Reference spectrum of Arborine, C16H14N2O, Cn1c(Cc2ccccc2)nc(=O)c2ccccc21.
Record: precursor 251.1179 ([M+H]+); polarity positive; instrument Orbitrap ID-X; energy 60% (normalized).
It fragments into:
91.0540	475
104.0492	328
106.0649	148
118.0650	134
133.0520	108
133.0758	133
146.0598	527
148.0755	304
193.0886	330
208.0997	154
235.0868	999
251.1180	797
